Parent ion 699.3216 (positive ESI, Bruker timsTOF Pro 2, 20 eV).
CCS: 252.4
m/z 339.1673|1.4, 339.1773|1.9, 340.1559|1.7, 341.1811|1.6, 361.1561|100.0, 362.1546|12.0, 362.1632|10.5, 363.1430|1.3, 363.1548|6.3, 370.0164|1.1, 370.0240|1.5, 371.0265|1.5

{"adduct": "[2M+Na]+", "formula": "C17H26N2O3S", "rdbe": "6"}
